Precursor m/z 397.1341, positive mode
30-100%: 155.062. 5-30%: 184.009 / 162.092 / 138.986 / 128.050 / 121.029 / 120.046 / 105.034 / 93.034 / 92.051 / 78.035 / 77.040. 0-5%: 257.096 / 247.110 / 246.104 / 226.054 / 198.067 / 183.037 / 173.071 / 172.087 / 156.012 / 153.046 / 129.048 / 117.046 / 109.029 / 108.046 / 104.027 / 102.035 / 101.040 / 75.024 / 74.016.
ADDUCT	[M+H]+
FORMULA	C20H20N4O3S
FRAGMENTS	155.062 C10H7N2+; 138.986 C6H3O2S+; 120.046 C7H6NO+; 105.034 C7H5O+; 92.051 C6H6N+; 78.035 C5H4N+; 77.040 C6H5+; 75.024 C6H3+
SMILES	CC(C)NS(=O)(=O)c1ccc(C(=O)Nc2ccc(-c3ccccn3)cn2)cc1
INSTRUMENT	Bruker timsTOF Pro 2
COLLISION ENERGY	60 eV
CCS	205.6
